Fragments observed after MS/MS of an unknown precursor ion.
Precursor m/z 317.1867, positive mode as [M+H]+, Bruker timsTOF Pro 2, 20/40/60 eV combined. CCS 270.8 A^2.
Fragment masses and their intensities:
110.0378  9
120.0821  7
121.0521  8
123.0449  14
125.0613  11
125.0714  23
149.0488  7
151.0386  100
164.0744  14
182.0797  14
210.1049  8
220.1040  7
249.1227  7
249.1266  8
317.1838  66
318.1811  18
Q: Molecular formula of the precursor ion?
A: C18H25N2O3+
Q: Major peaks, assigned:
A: 151.0386 C8H7O3+; 125.0714 C6H9N2O+; 123.0449 C7H7O2+
Q: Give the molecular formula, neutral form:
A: C18H24N2O3
Q: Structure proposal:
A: COCC1(C(N)=O)CCCN1C(=O)c1cccc(C2CCC2)c1
